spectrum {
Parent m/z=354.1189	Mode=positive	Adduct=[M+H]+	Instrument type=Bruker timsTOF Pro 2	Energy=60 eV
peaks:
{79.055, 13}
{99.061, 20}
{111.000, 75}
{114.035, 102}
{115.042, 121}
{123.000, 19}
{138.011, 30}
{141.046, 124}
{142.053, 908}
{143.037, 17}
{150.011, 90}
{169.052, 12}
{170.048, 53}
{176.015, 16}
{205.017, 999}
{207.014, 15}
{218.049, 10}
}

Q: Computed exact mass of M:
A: 353.1106
Q: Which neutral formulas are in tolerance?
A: C13H19F3N3O3P (0.0 ppm), C16H23Cl2F2NO (-2.4 ppm), C17H18ClF2N3O (+2.8 ppm), C11H20ClF4N3O3 (-3.7 ppm); 81 CHNOPSFCl formulas within 10 ppm
Q: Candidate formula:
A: C17H18ClF2N3O
Q: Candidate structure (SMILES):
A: CN(C(=O)c1ccn(-c2ccccc2Cl)n1)C1CCC(F)(F)CC1
